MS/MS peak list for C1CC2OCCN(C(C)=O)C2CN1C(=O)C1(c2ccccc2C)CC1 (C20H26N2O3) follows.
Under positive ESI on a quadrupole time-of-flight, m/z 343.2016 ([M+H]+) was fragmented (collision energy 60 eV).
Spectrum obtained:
- TALL (30-100%): 91.0550, 131.0862, 116.0627
- MEDIUM (5-30%): 129.0704, 115.0550
- SHORT (0-5%): 128.0631, 103.0552
Collision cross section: 176.2
